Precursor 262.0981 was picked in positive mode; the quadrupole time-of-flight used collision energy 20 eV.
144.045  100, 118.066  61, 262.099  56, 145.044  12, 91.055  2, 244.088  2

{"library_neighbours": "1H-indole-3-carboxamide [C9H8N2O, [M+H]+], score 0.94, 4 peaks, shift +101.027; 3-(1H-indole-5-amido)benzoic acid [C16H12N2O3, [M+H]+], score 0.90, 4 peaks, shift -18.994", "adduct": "[M+H]+", "formula": "C16H11N3O", "precursor_ion": "C16H12N3O+", "fragments": "144.045 C9H6NO+, 118.066 C8H8N+", "groups": "amide, nitrile, benzene ring, indole", "smiles": "N#Cc1ccccc1NC(=O)c1c[nH]c2ccccc12"}
